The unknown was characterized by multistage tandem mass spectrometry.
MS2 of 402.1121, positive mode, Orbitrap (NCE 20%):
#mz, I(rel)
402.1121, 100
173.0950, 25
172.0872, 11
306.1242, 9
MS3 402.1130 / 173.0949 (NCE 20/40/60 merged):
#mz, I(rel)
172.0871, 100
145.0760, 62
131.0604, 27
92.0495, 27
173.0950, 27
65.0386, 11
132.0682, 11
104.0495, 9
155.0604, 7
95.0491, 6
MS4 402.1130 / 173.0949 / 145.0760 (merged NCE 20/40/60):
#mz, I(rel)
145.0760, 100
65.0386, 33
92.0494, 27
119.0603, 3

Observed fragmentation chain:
C19H20N3O5S+, minus C9H9O5S gives C10H11N3+, minus CH2N gives C9H9N2+
- Which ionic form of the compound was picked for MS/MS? [M+H]+
- What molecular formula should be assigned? C19H19N3O5S
- Putative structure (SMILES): COC(=O)c1ccc(S(=O)(=O)Nc2cc(C)nn2-c2ccccc2)cc1OC
